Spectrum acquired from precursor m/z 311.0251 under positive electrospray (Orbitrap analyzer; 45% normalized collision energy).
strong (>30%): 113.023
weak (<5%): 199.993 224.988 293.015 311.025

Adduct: [M+H]+. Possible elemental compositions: C13H11ClN2O3S (-0.2 ppm), C10H14O7S2 (-0.9 ppm), C9H15ClF3O2PS (+2.3 ppm), C10H6N4O8 (-2.4 ppm), C7H12F2O9S (+2.6 ppm); 50 CHNOPSFCl formulas within 5 ppm. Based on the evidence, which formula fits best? C13H11ClN2O3S. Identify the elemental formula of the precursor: C13H12ClN2O3S+. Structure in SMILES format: C1(C(=O)Nc2nc3c(C)ccc(Cl)c3s2)=COCCO1.
